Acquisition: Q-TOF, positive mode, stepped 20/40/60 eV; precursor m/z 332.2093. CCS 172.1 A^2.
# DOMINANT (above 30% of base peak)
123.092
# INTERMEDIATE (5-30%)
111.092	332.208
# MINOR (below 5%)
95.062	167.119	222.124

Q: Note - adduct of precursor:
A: [M+H]+
Q: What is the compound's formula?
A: C17H25N5O2
Q: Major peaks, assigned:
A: 123.092 C7H11N2+; 111.092 C6H11N2+
Q: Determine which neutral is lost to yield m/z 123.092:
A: C10H15N3O2
Q: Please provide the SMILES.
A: Cc1nn(C)c(C)c1CNC(=O)C1CCCOC1c1ccnn1C
